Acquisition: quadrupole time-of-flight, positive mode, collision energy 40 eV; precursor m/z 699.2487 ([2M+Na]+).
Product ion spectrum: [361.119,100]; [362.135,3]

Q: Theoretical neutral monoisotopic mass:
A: 338.1291
Q: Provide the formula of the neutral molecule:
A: C17H15FN6O
Q: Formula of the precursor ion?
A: C34H30F2N12NaO2+
Q: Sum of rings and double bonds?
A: 13
